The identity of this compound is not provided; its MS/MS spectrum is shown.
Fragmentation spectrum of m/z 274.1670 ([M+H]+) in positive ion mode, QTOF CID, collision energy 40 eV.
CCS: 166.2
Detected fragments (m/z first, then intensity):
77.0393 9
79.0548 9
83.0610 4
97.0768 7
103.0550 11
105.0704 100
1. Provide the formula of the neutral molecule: C14H19N5O
2. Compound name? 2-(4-{[methyl(1-phenylethyl)amino]methyl}-1H-1,2,3-triazol-1-yl)acetamide
3. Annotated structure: CC(c1ccccc1)N(C)Cc1cn(CC(N)=O)nn1
